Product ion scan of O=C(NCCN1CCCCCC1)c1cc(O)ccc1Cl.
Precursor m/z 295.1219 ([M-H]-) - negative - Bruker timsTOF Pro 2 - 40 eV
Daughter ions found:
93.034 243,
118.029 256,
147.033 1000,
148.040 729,
160.040 578,
182.002 344,
259.146 678,
295.122 594
Ion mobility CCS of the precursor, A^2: 176.9
